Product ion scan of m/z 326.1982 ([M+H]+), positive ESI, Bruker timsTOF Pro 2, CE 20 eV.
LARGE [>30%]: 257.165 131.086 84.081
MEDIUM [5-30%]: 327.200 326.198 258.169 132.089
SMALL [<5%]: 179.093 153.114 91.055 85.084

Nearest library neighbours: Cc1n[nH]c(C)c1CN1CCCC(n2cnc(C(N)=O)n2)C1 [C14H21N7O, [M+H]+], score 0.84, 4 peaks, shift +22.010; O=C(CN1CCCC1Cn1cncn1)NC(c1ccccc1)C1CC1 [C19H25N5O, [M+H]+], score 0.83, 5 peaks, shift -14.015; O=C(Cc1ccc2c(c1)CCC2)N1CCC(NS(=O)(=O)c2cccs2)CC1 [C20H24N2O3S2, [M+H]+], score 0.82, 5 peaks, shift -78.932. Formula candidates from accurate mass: C18H23N5O (+2.0 ppm), C14H31NO5S (-4.2 ppm), C15H29F2NO2S (+6.8 ppm), C15H27N5OS (-8.3 ppm); 21 CHNOPSFCl formulas within 10 ppm. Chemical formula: C18H23N5O. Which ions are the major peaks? 257.165 C16H21N2O+, 131.086 C10H11+, 84.081 C5H10N+. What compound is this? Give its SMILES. O=C(NCc1ccc(C2CC2)cc1)N1CCCC(n2cncn2)C1. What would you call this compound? N-[(4-cyclopropylphenyl)methyl]-3-(1H-1,2,4-triazol-1-yl)piperidine-1-carboxamide.
